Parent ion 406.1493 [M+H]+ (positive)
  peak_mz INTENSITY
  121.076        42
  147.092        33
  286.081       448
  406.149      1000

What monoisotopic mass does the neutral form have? 405.1423. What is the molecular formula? C22H20FN5S. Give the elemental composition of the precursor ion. C22H21FN5S+. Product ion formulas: 286.081 C15H13FN3S+, 147.092 C9H11N2+, 121.076 C7H9N2+. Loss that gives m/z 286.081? C7H8N2. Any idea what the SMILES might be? Cc1sc2ncnc(N3CCN(c4ccccn4)CC3)c2c1-c1ccc(F)cc1. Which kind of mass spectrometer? Orbitrap ID-X. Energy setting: NCE 20%.
